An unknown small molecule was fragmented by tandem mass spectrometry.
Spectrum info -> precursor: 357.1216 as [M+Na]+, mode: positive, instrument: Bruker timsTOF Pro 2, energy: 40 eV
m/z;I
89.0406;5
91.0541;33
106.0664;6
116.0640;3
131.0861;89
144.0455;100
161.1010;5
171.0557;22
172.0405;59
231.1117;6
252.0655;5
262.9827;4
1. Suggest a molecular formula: C20H18N2O3
2. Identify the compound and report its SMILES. CC(OC(=O)c1nc(-c2ccccc2)oc1C1CC1)c1ccccn1
